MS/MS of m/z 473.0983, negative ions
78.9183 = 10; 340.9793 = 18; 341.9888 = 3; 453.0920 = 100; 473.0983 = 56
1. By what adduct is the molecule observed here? [M-H]-
2. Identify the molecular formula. C22H24BrFN4O2
3. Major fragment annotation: 453.0920 C22H22BrN4O2-; 341.9888 C15H9BrN3O2-; 340.9793 C15H8BrN3O2-; 78.9183 Br-
4. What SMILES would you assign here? COc1cc2c(Nc3ccc(Br)cc3F)ncnc2cc1OCC1CCN(C)CC1
5. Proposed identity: Vandetanib
6. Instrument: Orbitrap ID-X
7. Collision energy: NCE 20
